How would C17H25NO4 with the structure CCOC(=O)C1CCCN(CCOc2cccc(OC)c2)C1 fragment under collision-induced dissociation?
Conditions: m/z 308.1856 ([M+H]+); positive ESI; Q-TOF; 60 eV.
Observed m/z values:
67.0547 6 C5H7+
68.0499 8 C4H6N+
70.0658 9 C4H8N+
77.0386 11 C6H5+
80.0501 9 C5H6N+
82.0655 38 C5H8N+
84.0814 30 C5H10N+
91.0542 16 C7H7+
92.0260 6 C6H4O+
96.0811 20 C6H10N+
99.0448 14 C5H7O2+
108.0570 6 C7H8O+
108.0816 7 C7H10N+
110.0973 100 C7H12N+
128.0714 9 C6H10NO2+
156.1028 49 C8H14NO2+
CCS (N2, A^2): 176.2
